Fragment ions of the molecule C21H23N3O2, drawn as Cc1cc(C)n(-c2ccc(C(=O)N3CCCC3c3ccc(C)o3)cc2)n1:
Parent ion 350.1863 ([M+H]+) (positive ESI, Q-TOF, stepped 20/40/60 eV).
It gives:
| m/z | rel. int. |
|---|---|
| 103.055 | 5 |
| 115.055 | 3 |
| 117.067 | 4 |
| 128.060 | 3 |
| 130.066 | 12 |
| 132.069 | 3 |
| 144.081 | 3 |
| 156.069 | 3 |
| 171.092 | 12 |
| 172.100 | 19 |
| 199.087 | 100 |
| 350.188 | 67 |
